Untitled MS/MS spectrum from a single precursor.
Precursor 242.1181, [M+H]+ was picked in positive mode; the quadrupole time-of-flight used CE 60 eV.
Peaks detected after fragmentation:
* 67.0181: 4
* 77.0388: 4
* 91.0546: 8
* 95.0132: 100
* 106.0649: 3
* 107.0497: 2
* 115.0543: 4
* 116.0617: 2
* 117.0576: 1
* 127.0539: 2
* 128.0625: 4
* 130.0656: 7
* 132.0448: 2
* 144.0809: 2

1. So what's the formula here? C15H15NO2
2. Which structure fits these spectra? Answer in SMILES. O=C(Nc1cccc2c1CCCC2)c1ccoc1
